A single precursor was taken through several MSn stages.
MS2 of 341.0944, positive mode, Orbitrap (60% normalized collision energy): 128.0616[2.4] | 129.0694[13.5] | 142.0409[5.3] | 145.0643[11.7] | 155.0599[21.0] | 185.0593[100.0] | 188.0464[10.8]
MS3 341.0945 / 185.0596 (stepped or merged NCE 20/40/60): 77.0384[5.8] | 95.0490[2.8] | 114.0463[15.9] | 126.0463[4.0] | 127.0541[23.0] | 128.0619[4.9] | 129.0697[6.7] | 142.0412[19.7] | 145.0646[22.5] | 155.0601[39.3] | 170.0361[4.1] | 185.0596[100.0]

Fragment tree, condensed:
C18H17N2O3S+, minus C6H8N2OS gives C12H9O2+
ADDUCT: [M+H]+
FORMULA: C18H16N2O3S
SMILES: CNC(=O)c1ccsc1NC(=O)c1cc2ccccc2cc1OC
